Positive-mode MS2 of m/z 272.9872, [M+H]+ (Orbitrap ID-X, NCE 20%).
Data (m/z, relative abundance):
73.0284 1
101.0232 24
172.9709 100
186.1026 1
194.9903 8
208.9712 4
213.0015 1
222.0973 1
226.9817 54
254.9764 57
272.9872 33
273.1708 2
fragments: 254.9764 C9H8BrN2O2+; 226.9817 C8H8BrN2O+; 172.9709 C5H6BrN2+
formula: C9H9BrN2O3
rdbe: 6
class: Organic nitrogen compounds > Organonitrogen compounds > N-arylamides
groups: carboxylic acid; amide; pyridine; aryl bromide
name: Bikinin
smiles: O=C(O)CCC(=O)Nc1ccc(Br)cn1
